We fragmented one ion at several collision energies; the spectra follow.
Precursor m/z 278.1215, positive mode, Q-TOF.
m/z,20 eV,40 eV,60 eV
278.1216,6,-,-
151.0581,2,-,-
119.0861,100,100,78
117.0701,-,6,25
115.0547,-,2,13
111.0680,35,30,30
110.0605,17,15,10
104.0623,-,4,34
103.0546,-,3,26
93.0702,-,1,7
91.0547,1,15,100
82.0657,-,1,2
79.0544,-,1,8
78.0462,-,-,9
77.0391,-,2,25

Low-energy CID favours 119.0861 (C9H11+), whereas high-energy CID favours 91.0547 (C7H7+).
adduct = [M+H]+
fragments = 119.0861 C9H11+; 117.0701 C9H9+; 111.0680 C6H9NO+; 110.0605 C6H8NO+; 104.0623 C8H8+; 103.0546 C8H7+; 91.0547 C7H7+; 77.0391 C6H5+
formula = C15H19NO2S
smiles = Cc1ccc(C)c(CS(=O)Cc2nc(C)c(C)o2)c1
